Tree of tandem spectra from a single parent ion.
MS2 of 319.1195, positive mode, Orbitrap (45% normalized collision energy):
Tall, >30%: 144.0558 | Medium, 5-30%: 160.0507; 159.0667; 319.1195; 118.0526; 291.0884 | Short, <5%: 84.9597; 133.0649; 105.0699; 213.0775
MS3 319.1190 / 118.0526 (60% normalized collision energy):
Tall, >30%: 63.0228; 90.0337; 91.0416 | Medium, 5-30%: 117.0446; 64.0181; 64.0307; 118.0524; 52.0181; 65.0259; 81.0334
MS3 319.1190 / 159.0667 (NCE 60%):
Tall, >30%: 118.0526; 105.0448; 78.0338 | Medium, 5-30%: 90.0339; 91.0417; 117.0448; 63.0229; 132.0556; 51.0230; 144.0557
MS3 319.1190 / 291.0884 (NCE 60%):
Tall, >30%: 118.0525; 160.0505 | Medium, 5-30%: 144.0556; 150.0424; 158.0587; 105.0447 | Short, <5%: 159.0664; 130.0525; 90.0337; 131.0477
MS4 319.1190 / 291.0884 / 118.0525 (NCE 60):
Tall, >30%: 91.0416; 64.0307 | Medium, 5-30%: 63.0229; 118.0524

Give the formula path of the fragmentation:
C18H15N4O2+, minus C11H9N2O2 gives C7H6N2+
C18H15N4O2+, minus C10H8O2 gives C8H7N4+
C18H15N4O2+, minus C2H4 gives C16H11N4O2+, minus C9H5N2O2 gives C7H6N2+
Question: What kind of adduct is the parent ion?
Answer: [M+H]+
Question: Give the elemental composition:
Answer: C18H14N4O2
Question: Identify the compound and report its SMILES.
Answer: c1ccc2c(c1)OCCC2c1nc(-c2ccc3nc[nH]c3c2)no1
